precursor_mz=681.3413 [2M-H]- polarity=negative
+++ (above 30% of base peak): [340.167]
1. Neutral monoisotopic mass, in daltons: 341.1739
2. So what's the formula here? C19H23N3O3
3. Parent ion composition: C38H45N6O6-
4. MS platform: Bruker timsTOF Pro 2
5. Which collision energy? 20 eV
6. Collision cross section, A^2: 257.2
